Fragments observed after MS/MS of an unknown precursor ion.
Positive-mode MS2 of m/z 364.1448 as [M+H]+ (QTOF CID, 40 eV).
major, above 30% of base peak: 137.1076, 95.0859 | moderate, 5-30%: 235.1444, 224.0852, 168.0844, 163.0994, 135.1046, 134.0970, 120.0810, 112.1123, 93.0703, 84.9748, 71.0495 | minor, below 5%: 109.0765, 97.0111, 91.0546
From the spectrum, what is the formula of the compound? C16H21N5O3S
Resolved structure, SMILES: C1CCCC(NC(=O)c2csnn2)(c2noc(C3CCCO3)n2)CC1
